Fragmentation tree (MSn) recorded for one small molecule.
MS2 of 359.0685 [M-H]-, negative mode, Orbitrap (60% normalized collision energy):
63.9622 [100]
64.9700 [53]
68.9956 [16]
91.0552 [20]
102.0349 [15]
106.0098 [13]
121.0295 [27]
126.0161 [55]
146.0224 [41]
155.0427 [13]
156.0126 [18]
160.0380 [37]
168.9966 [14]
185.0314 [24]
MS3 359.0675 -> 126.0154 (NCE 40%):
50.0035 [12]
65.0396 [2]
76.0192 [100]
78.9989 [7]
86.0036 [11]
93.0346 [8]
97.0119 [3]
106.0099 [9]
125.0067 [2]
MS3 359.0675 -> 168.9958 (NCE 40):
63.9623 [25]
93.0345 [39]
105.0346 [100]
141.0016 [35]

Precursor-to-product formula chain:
C15H14F3N2O3S- -(C9H12FNO3S)-> C6H2F2N-
C15H14F3N2O3S- -(C8H9F3N2)-> C7H5O3S-
Which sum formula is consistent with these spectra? C15H15F3N2O3S. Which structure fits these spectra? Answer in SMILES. COCc1ccccc1S(=O)(=O)NCc1cccc(C(F)(F)F)n1.
